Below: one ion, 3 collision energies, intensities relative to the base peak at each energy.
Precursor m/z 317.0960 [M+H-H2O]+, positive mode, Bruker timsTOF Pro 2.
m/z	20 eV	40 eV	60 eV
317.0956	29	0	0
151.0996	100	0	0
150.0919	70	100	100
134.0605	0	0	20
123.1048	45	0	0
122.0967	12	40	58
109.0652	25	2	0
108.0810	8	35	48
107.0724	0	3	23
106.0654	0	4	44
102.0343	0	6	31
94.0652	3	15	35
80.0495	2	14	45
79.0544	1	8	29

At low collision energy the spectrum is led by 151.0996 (C9H13NO+); at high energy, 150.0919 (C9H12NO+) takes over.
FRAGMENTS	151.0996 C9H13NO+; 150.0919 C9H12NO+; 134.0605 C8H8NO+; 123.1048 C8H13N+; 122.0967 C8H12N+; 109.0652 C7H9O+; 108.0810 C7H10N+; 106.0654 C7H8N+
FORMULA	C16H18N2O4S
SMILES	N#Cc1ccccc1S(=O)(=O)N1CCC(C2(C(=O)O)CC2)CC1
